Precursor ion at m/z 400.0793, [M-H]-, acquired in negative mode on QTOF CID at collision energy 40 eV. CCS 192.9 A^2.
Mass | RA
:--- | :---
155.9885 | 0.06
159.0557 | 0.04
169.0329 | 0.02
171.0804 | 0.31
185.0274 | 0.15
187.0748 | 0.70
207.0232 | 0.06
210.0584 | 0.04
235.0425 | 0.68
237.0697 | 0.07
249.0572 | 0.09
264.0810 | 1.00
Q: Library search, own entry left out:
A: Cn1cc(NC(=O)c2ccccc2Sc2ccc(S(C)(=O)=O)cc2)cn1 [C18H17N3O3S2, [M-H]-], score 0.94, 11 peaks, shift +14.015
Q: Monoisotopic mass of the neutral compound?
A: 401.0868
Q: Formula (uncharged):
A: C19H19N3O3S2
Q: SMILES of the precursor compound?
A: CCS(=O)(=O)c1ccc(Sc2ccccc2C(=O)Nc2cnn(C)c2)cc1
